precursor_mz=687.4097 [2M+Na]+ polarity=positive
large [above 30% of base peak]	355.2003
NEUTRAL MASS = 332.2100
FORMULA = C19H28N2O3
PRECURSOR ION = C38H56N4NaO6+
FRAGMENTS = 355.2003 C19H28N2NaO3+
INSTRUMENT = Bruker timsTOF Pro 2
COLLISION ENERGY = 40 eV
CCS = 259.0
